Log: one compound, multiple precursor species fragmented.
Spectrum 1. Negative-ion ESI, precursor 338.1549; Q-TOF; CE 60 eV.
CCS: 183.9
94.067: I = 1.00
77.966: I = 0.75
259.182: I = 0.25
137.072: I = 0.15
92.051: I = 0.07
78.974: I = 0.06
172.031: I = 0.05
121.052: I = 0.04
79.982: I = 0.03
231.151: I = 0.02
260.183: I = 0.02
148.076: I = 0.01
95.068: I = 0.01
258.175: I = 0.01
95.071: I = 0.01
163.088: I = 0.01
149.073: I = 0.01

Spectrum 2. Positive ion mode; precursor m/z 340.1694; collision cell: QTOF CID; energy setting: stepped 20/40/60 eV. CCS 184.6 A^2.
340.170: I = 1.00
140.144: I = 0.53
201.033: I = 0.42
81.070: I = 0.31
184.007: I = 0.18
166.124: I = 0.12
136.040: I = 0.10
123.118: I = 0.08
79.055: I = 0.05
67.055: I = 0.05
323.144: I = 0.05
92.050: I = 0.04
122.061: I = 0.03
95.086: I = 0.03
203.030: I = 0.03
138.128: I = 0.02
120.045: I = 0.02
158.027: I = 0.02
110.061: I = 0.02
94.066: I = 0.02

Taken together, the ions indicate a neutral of 339.1622 from 338.1549 as [M-H]-; 339.1621 from 340.1694 as [M+H]+.
1. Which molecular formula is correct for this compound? C16H25N3O3S
2. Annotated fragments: from the [M+H]+ precursor, 184.007 C7H6NO3S+, 166.124 C10H16NO+, 140.144 C9H18N+, 123.118 C9H15+, 81.070 C6H9+
3. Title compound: 5-(2-cyclopentylpyrrolidine-1-carbonyl)-2,4-dimethyl-1H-pyrrole-3-sulfonamide
4. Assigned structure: C1(C2CCCN2C(=O)c2[nH]c(C)c(S(N)(=O)=O)c2C)CCCC1
